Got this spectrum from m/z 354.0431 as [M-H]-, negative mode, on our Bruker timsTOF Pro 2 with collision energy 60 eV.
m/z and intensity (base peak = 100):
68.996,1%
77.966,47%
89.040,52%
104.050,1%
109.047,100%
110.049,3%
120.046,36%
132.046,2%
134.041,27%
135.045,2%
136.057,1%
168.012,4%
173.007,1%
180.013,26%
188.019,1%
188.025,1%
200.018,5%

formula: C13H13F4NO4S
groups: carboxylic acid; sulfonamide; benzene ring; pyrrolidine; trifluoromethyl; aryl fluoride
smiles: Cc1cccc(S(=O)(=O)N2CC(C(=O)O)C(C(F)(F)F)C2)c1F
